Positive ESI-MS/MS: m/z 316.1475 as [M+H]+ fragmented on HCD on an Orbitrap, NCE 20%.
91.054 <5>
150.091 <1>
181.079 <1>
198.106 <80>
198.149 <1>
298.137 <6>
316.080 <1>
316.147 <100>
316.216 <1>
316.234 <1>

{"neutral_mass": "315.1405", "formula": "C17H21N3OS", "smiles": "c1cccc(CC(=O)N2CCC(c3nnc(CC)s3)CC2)c1"}
